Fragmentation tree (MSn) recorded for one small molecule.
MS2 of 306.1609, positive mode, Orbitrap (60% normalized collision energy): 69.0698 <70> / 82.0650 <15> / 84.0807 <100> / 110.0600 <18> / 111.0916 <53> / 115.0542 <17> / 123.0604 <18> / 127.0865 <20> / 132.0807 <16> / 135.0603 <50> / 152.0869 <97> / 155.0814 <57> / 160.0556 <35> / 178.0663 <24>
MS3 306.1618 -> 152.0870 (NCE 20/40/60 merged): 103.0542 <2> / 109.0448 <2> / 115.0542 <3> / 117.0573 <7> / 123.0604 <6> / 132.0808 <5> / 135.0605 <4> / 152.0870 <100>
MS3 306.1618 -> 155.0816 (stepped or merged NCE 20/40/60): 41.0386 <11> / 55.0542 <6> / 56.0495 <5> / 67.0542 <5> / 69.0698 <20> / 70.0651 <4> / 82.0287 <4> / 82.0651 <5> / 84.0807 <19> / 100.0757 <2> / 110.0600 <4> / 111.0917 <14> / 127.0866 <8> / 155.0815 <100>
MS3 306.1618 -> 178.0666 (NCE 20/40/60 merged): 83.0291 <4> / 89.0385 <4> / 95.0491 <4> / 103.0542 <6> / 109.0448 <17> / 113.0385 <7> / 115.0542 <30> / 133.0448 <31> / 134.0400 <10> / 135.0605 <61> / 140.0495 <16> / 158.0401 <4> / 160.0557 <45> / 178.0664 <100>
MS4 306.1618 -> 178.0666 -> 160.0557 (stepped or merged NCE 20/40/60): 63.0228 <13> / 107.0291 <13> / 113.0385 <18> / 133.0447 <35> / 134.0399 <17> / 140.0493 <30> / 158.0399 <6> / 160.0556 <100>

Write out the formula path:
C16H21FN3O2+ -(C7H10N2O2)-> C9H11FN+
C16H21FN3O2+ -(C9H10FN)-> C7H11N2O2+
C16H21FN3O2+ -(C6H12N2O)-> C10H9FNO+ -(H2O)-> C10H7FN+
Q: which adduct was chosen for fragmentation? [M+H]+. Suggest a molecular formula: C16H20FN3O2. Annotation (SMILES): O=C1NCCCCC1NC(=O)N1CCc2c(F)cccc2C1.
